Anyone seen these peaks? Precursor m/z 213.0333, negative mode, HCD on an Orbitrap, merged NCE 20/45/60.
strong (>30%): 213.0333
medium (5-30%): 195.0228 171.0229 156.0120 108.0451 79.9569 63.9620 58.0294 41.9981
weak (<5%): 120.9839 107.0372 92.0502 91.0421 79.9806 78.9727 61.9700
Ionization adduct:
[M-H]-
Neutral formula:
C8H10N2O3S
Class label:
Benzenesulfonamides
Connectivity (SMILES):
CC(=O)NS(=O)(=O)c1ccc(N)cc1
Q: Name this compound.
sulfacetamide
